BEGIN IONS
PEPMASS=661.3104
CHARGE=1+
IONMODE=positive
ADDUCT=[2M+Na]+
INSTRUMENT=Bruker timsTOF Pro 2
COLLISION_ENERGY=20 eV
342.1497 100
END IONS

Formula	C13H20F3N5O
